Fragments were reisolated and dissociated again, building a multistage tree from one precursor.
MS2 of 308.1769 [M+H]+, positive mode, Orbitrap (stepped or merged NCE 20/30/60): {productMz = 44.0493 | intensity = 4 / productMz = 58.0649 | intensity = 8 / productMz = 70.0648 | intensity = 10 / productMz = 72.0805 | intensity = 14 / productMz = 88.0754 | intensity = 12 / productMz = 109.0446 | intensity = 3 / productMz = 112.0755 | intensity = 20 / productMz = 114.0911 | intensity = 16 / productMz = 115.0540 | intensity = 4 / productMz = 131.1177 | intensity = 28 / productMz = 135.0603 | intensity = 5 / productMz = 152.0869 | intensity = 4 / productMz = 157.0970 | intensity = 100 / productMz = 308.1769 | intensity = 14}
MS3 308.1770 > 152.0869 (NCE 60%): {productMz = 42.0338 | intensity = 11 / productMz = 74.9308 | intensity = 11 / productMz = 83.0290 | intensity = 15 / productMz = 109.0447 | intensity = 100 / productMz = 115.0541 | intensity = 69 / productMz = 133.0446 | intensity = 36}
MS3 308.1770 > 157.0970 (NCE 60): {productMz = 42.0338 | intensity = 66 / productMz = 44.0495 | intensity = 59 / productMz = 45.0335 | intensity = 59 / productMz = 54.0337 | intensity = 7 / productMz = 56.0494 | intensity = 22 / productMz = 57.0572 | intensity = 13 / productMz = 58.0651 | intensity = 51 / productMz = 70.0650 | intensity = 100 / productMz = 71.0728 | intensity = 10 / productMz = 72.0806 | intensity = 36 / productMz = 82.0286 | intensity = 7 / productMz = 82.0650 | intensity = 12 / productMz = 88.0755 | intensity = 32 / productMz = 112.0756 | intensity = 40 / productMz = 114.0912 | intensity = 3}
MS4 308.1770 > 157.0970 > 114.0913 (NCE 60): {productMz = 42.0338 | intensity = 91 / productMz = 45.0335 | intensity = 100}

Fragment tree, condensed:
C16H23FN3O2+ -(C7H12N2O2)-> C9H11FN+
C16H23FN3O2+ -(C9H10FN)-> C7H13N2O2+ -(CHNO)-> C6H12NO+
Anyone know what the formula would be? C16H22FN3O2. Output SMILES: CN1CCOC(CNC(=O)NC2CC2c2cccc(F)c2)C1.
